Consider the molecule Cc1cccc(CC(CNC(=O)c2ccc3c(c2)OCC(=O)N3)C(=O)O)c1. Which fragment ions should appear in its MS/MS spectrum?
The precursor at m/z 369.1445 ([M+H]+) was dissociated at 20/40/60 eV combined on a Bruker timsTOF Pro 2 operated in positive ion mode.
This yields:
S (over 30%)	176.0351 [C9H6NO3+]
M (5 to 30%)	106.0295 [C6H4NO+],131.0861 [C10H11+],147.0813 [C10H11O+],148.0399 [C8H6NO2+],159.0810 [C11H11O+],193.0617 [C9H9N2O3+],351.1347 [C20H19N2O4+]
